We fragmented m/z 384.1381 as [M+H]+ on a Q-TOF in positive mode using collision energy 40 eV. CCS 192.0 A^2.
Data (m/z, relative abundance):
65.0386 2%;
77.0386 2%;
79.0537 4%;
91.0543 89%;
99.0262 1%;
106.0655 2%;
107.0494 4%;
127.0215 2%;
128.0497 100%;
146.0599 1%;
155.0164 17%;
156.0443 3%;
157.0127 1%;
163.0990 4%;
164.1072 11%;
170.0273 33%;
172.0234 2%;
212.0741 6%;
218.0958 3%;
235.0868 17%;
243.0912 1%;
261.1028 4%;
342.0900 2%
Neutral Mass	383.1304
Formula	C20H21N3O3S
Rdbe	12
Smiles	CC(C)NS(=O)(=O)c1cccc(CNC(=O)c2ccc3ccccc3n2)c1
Name	N-({3-[(propan-2-yl)sulfamoyl]phenyl}methyl)quinoline-2-carboxamide
